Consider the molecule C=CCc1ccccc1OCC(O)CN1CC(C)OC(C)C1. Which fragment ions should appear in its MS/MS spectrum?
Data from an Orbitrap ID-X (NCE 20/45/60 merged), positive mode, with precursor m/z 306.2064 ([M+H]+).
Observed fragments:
42.0337 / 0.03 "C2H4N+"
59.0488 / 0.03 "C3H7O+"
70.0647 / 0.17 "C4H8N+"
71.0726 / 0.03 "C4H9N+"
84.0803 / 0.03 "C5H10N+"
86.0596 / 0.03 "C4H8NO+"
91.0538 / 0.10 "C7H7+"
98.0959 / 0.05 "C6H12N+"
110.0960 / 0.08 "C7H12N+"
114.0909 / 0.04 "C6H12NO+"
117.0694 / 0.03 "C9H9+"
128.1065 / 0.51 "C7H14NO+"
130.1222 / 0.05 "C7H16NO+"
154.1221 / 0.07 "C9H16NO+"
172.1329 / 0.10 "C9H18NO2+"
306.2063 / 1.00 "C18H28NO3+"
